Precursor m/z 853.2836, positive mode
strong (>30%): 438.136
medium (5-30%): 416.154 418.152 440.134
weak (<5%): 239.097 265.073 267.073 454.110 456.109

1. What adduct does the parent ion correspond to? [2M+Na]+
2. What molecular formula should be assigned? C22H23ClFN3O2
3. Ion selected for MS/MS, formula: C44H46Cl2F2N6NaO4+
4. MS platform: Bruker timsTOF Pro 2
5. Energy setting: 20/40/60 eV combined
6. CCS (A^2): 271.2
